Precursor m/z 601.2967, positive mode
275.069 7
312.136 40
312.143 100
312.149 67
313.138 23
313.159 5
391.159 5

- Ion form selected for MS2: [2M+Na]+
- Elemental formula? C14H19N5O2
- MS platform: Bruker timsTOF Pro 2
- CE: 40 eV
- CCS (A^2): 238.9
